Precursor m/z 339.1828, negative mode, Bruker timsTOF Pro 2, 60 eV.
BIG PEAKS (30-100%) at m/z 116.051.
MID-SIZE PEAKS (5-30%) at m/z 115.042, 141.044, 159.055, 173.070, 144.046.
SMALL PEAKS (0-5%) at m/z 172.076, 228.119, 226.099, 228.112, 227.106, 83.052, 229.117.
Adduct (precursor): [M-H]-. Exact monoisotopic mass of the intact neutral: 340.1899. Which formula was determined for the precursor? C19H23N4O2-. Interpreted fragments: 141.044 C9H5N2-; 116.051 C8H6N-; 115.042 C8H5N-. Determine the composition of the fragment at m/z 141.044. C9H5N2-. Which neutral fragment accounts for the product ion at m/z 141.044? C10H18N2O2. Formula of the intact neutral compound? C19H24N4O2. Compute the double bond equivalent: 10. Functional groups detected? amide; tertiary amine; benzene ring; indole; piperazine. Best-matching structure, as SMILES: C1CC1NC(=O)CCN1CCN(C(=O)c2cccc3cc[nH]c23)CC1.
